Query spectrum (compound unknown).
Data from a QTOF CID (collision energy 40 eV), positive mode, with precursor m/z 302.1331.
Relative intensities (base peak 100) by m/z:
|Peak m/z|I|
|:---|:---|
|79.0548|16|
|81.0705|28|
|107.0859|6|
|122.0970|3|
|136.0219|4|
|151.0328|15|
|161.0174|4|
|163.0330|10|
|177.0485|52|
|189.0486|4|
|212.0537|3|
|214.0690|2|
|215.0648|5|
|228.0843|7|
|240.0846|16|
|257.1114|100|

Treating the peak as [M+H]+ leaves a neutral of 302.1331 - 1.0073 = 301.1258 Da.
Formula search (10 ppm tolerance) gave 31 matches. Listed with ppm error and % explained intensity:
C10H18F3N3O4 +2.9 ppm, 84%
C16H19N3OS +3.1 ppm, 100%
C15H21ClFNO2 +4.4 ppm, 81%
Fragment-based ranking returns C16H19N3OS; error = +3.1 ppm, RDBE = 9.
Annotated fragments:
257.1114 C15H17N2S+, loss of formamide (or NH3 + CO) (CH3NO)
240.0846 C15H14NS+, loss of CH6N2O
177.0485 C9H9N2S+, loss of C7H11NO
163.0330 C8H7N2S+, loss of C8H13NO
151.0328 C7H7N2S+, loss of C9H13NO
81.0705 C6H9+, loss of C10H11N3OS
79.0548 C6H7+, loss of C10H13N3OS
Give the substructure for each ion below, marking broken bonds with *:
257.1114 *C1CC2CCCCC2N1c1nc2ccccc2s1
151.0328 *N(*)c1nc2ccccc2s1
81.0705 *C1CCCCC1*
79.0548 *C1CCCCC1*
Pretty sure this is 1-(1,3-benzothiazol-2-yl)-octahydro-1H-indole-2-carboxamide, C16H19N3OS, SMILES NC(=O)C1CC2CCCCC2N1c1nc2ccccc2s1.
